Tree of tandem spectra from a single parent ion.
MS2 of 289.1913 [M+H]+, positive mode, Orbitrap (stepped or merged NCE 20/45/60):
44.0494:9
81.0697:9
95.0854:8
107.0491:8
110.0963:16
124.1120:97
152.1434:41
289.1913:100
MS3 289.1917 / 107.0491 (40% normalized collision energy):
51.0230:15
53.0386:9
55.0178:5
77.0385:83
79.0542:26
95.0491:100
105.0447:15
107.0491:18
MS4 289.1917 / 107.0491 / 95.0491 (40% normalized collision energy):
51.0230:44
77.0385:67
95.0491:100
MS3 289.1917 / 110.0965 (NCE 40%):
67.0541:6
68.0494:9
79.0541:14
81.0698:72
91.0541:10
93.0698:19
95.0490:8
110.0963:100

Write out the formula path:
C17H25N2O2+, minus C10H18N2O gives C7H7O+, minus C gives C6H7O+
C17H25N2O2+, minus C10H13NO2 gives C7H12N+
Q: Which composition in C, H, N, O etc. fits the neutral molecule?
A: C17H24N2O2
Q: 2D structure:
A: NC(=O)c1ccc(OCCCN2CC3CCCC3C2)cc1
